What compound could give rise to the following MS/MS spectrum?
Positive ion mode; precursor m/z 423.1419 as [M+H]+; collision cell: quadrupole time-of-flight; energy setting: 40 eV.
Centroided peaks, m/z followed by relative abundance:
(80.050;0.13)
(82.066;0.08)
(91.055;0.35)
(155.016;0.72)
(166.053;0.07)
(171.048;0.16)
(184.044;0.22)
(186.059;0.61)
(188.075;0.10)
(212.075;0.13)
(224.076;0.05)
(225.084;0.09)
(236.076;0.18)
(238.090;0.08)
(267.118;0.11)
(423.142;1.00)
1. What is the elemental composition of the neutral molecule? C18H20F2N6O2S
2. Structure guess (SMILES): n1nc(C(F)F)n2nc(NC3CCN(S(=O)(=O)c4ccc(C)cc4)CC3)ccc12
